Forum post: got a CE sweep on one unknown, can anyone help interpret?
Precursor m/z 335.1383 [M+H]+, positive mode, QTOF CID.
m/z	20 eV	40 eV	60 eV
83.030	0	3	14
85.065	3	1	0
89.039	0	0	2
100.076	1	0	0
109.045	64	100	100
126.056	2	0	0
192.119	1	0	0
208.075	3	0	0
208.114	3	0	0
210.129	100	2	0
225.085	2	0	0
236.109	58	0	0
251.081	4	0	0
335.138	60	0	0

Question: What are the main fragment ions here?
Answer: 236.109 C13H15FNO2+; 109.045 C7H6F+
Question: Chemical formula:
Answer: C15H18F4N2O2
Question: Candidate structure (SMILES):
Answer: C1COC(CN(Cc2cccc(F)c2)C(=O)NCC(F)(F)F)C1
